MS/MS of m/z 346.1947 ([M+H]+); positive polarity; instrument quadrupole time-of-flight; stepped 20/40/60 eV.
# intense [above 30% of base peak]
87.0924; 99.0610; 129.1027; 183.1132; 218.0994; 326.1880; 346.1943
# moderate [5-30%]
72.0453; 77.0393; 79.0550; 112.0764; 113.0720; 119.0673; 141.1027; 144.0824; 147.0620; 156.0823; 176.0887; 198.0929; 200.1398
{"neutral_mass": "345.1864", "formula": "C16H25F2N3O3", "smiles": "CC(=O)N1CCN(C(=O)CCNC(=O)C2CCC(F)(F)CC2)CC1", "name": "N-[3-(4-acetylpiperazin-1-yl)-3-oxopropyl]-4,4-difluorocyclohexane-1-carboxamide"}
